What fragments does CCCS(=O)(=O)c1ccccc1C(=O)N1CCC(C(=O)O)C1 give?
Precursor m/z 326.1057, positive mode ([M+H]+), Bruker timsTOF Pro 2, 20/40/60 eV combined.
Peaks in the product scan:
97.0113; 5%,
104.0263; 14%,
113.0067; 4%,
168.9962; 100%,
170.9929; 6%,
211.0430; 77%,
213.0395; 6%,
326.1058; 10%
CCS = 168.6
